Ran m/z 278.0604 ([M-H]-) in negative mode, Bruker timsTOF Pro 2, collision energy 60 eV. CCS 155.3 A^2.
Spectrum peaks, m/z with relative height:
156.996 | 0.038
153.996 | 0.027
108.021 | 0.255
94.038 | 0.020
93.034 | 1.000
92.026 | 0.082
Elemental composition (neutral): C12H13N3O3S
Top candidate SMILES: O=S(=O)(c1ccccc1O)N1CC(c2cc[nH]n2)C1
